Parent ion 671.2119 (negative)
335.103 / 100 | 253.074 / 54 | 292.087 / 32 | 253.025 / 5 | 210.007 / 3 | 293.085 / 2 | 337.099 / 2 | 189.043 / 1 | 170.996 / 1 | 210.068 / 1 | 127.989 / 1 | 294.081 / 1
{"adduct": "[2M-H]-", "neutral_mass": "336.1102", "formula": "C14H17ClN6O2", "precursor_ion": "C28H33Cl2N12O4-", "fragments": "335.103 C14H16ClN6O2-; 253.025 C8H6ClN6O2-", "smiles": "c1(Cl)cc(C(=O)NCc2nnn[nH]2)cnc1OC1CCCCC1", "instrument": "Bruker timsTOF Pro 2", "collision_energy": "60 eV", "ccs": "271.6"}
